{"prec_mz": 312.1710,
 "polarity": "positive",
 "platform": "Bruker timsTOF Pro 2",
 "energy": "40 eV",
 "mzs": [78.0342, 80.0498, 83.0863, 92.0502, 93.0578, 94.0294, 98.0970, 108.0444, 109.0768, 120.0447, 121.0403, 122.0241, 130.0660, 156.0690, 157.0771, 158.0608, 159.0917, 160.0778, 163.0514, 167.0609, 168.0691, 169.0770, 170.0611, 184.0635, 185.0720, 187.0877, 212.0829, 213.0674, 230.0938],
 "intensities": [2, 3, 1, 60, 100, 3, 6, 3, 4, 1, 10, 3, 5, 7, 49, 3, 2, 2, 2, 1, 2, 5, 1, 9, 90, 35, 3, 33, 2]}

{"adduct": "[M+H]+", "formula": "C18H21N3O2", "name": "N-cyclohexyl-3-[(pyridin-4-yl)methoxy]pyridine-2-carboxamide", "smiles": "O=C(NC1CCCCC1)c1ncccc1OCc1ccncc1"}
